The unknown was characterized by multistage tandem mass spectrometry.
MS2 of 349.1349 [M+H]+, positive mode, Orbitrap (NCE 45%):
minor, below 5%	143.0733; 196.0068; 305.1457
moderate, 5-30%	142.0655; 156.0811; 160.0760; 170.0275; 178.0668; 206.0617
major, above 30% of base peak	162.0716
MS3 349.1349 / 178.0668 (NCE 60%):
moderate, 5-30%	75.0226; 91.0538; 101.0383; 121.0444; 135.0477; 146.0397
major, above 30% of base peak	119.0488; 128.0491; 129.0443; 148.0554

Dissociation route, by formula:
C21H18FN2O2+, minus C11H9NO gives C10H9FNO+
Formula	C21H17FN2O2
Smiles	Cc1c(Cc2ccc3ccccc3n2)c2cc(F)ccc2n1CC(=O)O
